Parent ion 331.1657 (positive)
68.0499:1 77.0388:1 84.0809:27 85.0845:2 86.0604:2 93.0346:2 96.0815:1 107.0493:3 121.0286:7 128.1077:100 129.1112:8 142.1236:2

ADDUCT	[M+H]+
NEUTRAL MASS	330.1580
CANDIDATE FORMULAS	C11H22N8O2S (-0.7 ppm), C18H22N2O4 (+1.4 ppm), C8H21ClF2N10 (-7.0 ppm); 47 CHNOPSFCl formulas within 10 ppm
FORMULA	C18H22N2O4
GROUPS	amide; tertiary amine; benzene ring; morpholine
SMILES	CC(C)(CNC(=O)c1coc2ccccc2c1=O)N1CCOCC1
INSTRUMENT	Bruker timsTOF Pro 2
COLLISION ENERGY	60 eV
CCS	175.8
